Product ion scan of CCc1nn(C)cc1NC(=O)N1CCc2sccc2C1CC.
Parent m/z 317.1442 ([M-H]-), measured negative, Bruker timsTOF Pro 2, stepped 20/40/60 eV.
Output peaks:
Mass,int,ion
95.0259,33,
96.0032,52,C5H4S-
109.0129,45,C6H5S-
109.0639,56,
124.0875,374,C6H10N3-
137.0430,31,C8H9S-
149.0416,57,C9H9S-
150.0671,164,C7H8N3O-
164.0524,49,C9H10NS-
166.0684,132,C9H12NS-
192.0488,480,C10H10NOS-
317.1441,999,C16H21N4OS-
Ion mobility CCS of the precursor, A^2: 181.7
